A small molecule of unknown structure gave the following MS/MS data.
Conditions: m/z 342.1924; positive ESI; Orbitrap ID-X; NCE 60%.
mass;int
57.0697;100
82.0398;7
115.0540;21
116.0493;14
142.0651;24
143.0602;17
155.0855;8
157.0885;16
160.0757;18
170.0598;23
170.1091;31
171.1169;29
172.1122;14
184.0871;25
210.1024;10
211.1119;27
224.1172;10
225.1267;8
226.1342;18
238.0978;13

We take [M+H]+, so the intact neutral weighs 342.1924 - 1.0073 = 341.1851 Da.
Against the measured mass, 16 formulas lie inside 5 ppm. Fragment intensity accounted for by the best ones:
C18H23N5O2 -0.2 ppm, 100%
C9H25FN9O2P -0.5 ppm, 88%
C13H24ClN9 +2.4 ppm, 74%
C15H24FN5O3 -3.5 ppm, 60%
The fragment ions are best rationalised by C18H23N5O2 (delta -0.2 ppm, RDBE 10).
My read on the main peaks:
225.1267 C16H17O+, loss of C2H7N5O
211.1119 C15H15O+, loss of C3H9N5O
184.0871 C11H10N3+, loss of C7H14N2O2
172.1122 C12H14N+, loss of C6H10N4O2
155.0855 C12H11+, loss of C6H13N5O2
115.0540 C9H7+, loss of C9H17N5O2
57.0697 C4H9+, loss of C14H15N5O2; butyl cation
Parts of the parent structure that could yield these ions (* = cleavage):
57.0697 *C(C)(C)C
Conclusion: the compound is CCOC(=O)C1=C(C)Nc2nnnn2C1c1ccc(C(C)(C)C)cc1, formula C18H23N5O2.
